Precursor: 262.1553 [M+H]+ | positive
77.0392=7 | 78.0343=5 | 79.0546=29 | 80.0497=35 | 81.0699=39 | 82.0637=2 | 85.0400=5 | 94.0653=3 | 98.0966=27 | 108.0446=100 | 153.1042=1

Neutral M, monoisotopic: 261.1477. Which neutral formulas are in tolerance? C14H19N3O2 (+1.1 ppm), C7H19N9S (-1.5 ppm), C13H24ClNO2 (-5.9 ppm), C7H16FN9O (+7.0 ppm); 8 CHNOPSFCl formulas within 10 ppm. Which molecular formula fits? C14H19N3O2. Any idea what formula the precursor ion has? C14H20N3O2+. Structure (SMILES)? O=C(c1cccn1C)N1CC(=O)NC2CCCCC21. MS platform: Bruker timsTOF Pro 2. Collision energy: 60 eV. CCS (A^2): 160.8.
